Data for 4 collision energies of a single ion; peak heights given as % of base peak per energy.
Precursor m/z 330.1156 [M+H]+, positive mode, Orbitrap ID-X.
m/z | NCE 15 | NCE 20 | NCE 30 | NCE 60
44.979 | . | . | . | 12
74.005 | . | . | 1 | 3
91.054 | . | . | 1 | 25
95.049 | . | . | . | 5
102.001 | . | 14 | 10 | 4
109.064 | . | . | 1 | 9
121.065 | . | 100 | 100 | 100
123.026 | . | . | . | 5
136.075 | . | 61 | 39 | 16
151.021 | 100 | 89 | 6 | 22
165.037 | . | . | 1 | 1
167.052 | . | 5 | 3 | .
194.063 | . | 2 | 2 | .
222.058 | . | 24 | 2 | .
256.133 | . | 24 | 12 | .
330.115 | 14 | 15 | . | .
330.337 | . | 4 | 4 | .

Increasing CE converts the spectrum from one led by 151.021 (C8H7OS+) to one led by 121.065 (C8H9O+).
Formula: C18H19NO3S. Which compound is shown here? 3-(3-methoxybenzyl)-2-(4-methoxyphenyl)-1,3-thiazolidin-4-one. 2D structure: COc1ccc(C2SCC(=O)N2Cc2cccc(OC)c2)cc1.
